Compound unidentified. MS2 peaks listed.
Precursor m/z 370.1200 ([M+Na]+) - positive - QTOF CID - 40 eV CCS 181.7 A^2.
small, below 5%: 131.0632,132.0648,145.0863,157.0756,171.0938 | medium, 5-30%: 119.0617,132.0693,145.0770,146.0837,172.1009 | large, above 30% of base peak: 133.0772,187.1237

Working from [M+Na]+: M = 370.1200 - 22.9892 = 347.1308 Da.
Taking C17H21N3O3S from the 71 candidates at 10 ppm (+1.2 ppm error, RDBE 9).
MS2 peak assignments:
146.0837 C9H10N2+, loss of C8H11NNaO3S
133.0772 C8H9N2+, loss of C9H12NNaO3S
132.0693 C8H8N2+, loss of C9H13NNaO3S
131.0632 C5H11N2S+, loss of C12H10NNaO3
The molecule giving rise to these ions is Cc1noc(C)c1S(=O)(=O)N1CCN(CC2CC2)c2ccccc21 (C17H21N3O3S).
